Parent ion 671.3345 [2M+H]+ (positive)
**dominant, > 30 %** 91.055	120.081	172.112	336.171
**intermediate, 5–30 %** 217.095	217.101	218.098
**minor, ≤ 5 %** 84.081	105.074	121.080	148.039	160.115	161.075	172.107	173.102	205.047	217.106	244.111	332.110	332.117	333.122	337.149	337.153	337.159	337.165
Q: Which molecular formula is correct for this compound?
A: C20H21N3O2
Q: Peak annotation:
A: 336.171 C20H22N3O2+; 172.112 C12H14N+; 120.081 C8H10N+
Q: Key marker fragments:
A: 91.055 = benzyl/tropylium
Q: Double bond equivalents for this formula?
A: 12
Q: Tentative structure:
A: NC(=O)c1ccc(C(=O)N2CC3(CCN3Cc3ccccc3)C2)cc1
Q: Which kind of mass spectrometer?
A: Bruker timsTOF Pro 2
Q: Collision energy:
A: 40 eV
Q: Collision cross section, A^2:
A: 253.0
